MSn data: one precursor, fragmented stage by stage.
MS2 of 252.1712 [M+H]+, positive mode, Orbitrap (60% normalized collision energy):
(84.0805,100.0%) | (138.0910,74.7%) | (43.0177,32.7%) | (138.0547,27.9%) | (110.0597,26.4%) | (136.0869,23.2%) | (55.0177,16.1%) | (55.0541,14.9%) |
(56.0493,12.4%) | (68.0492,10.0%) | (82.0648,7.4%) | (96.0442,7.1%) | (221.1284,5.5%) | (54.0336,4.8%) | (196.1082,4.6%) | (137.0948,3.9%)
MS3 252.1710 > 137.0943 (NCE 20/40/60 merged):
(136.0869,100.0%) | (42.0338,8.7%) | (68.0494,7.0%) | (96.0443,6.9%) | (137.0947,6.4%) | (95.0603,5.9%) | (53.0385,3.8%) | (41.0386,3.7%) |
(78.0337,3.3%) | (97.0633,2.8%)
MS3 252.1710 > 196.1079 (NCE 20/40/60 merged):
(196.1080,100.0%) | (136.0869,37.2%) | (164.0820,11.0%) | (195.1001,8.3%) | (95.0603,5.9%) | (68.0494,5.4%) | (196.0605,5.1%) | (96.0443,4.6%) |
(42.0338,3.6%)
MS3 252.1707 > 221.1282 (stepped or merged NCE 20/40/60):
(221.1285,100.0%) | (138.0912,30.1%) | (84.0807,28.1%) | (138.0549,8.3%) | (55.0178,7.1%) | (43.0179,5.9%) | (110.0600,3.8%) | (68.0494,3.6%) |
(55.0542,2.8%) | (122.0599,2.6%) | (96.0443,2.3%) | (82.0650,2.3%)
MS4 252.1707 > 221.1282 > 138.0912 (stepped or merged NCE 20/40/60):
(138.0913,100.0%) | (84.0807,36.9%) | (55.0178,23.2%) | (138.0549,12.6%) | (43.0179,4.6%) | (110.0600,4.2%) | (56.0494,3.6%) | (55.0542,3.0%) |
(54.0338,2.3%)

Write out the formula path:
C13H22N3O2+ -(C4H8)-> C9H14N3O2+
C13H22N3O2+ -(CH5N)-> C12H17N2O2+ -(C4H5NO)-> C8H12NO+
Empirical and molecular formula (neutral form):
C13H21N3O2
Write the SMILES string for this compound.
CNCC1CCCN1C(=O)CCc1cc(C)on1
